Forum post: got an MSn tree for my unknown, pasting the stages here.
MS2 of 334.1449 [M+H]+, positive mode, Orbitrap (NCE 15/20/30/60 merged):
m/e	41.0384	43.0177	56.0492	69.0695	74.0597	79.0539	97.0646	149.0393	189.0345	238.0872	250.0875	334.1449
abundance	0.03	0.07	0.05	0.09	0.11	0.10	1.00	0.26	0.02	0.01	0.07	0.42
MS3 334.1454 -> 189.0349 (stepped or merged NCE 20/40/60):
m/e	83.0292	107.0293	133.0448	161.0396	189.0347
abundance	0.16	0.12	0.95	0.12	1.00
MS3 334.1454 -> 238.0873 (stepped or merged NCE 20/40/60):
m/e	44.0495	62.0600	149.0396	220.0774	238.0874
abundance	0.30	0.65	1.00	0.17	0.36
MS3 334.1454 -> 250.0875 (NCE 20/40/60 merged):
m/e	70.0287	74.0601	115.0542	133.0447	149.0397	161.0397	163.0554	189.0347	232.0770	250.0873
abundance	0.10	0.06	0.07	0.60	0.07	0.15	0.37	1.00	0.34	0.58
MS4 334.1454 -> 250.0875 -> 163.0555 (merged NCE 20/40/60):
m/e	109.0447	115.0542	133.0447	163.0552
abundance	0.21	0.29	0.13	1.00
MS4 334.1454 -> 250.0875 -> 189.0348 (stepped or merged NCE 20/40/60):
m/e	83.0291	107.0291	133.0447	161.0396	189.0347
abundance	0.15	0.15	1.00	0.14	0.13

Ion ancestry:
C18H21FNO4+ -(C7H15NO2)-> C11H6FO2+
C18H21FNO4+ -(C6H8O)-> C12H13FNO3+
C18H21FNO4+ -(C5H8O)-> C13H13FNO3+ -(C2H7NO)-> C11H6FO2+
- Which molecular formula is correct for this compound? C18H20FNO4
- Which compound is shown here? 1-{1,8-dioxa-4-azaspiro[5.5]undecan-4-yl}-2-(6-fluoro-1-benzofuran-3-yl)ethan-1-one
- Translate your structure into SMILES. O=C(Cc1coc2cc(F)ccc12)N1CCOC2(CCCOC2)C1
